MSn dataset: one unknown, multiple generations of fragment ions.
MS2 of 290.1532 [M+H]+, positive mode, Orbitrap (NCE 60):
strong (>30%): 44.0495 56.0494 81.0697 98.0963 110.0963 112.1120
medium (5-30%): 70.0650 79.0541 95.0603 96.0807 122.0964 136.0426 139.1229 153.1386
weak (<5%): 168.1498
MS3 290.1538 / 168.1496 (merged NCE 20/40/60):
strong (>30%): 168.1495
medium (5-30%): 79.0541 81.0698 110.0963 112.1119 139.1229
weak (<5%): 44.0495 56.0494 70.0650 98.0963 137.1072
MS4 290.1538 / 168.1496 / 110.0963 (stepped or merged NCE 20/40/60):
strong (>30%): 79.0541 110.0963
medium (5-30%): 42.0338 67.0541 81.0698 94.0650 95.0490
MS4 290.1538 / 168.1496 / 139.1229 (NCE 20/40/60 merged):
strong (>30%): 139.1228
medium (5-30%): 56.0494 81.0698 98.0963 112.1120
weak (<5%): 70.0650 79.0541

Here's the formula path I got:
C12H24N3O3S+, minus C3H6O3S gives C9H18N3+, minus C2H6N2 gives C7H12N+
C12H24N3O3S+, minus C3H6O3S gives C9H18N3+, minus CH3N gives C8H15N2+
Q: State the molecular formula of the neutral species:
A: C12H23N3O3S
Q: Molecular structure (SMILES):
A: CCS(=O)(=O)NCCN1CC(=O)NC2CCCCC21
